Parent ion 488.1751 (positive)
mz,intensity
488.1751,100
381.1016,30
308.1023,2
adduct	[M+H]+
neutral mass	487.1678
formula	C26H25N5O3S
fragments	381.1016 C19H17N4O3S+
smiles	COc1ccccc1C(=O)Nc1ccc(-c2nnc(SCC(=O)Nc3ccc(C)cc3)n2C)cc1
name	2-methoxy-N-[4-(4-methyl-5-{[2-oxo-2-(4-toluidino)ethyl]sulfanyl}-4H-1,2,4-triazol-3-yl)phenyl]benzamide
instrument	Orbitrap ID-X
collision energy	20% (normalized)
